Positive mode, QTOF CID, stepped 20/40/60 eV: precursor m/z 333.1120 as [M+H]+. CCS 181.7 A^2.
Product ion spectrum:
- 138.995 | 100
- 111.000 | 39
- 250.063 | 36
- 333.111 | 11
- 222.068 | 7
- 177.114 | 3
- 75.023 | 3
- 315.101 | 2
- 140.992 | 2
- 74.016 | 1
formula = C16H17ClN4O2
groups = amide; benzene ring; piperidine; pyrazole; aryl chloride
smiles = O=C(Nc1cn[nH]c1)C1CCCN(C(=O)c2ccc(Cl)cc2)C1
